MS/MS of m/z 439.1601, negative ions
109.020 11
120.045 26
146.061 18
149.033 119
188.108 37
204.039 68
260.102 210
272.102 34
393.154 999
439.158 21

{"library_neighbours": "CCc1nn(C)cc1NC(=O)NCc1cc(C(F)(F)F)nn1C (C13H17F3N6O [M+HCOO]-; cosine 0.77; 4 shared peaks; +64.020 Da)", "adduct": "[M+HCOO]-", "formula": "C19H21F3N4O2", "smiles": "c1(CNC(=O)C2CCCN(C(=O)c3ccccc3)C2)cn(C)nc1C(F)(F)F", "name": "1-benzoyl-N-{[1-methyl-3-(trifluoromethyl)-1H-pyrazol-4-yl]methyl}piperidine-3-carboxamide", "instrument": "Bruker timsTOF Pro 2", "collision_energy": "stepped 20/40/60 eV", "ccs": "198.8"}
